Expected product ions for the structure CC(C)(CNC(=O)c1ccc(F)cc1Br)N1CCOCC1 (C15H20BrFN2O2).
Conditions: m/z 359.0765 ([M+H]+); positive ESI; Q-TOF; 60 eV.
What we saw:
strong (>30%): 172.9400 [C6H3BrF+] 200.9351 [C7H3BrFO+]
medium (5-30%): 88.0758 [C4H10NO+] 94.0215 [C6H3F+]
weak (<5%): 70.0652 [C4H8N+]
Collision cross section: 170.0
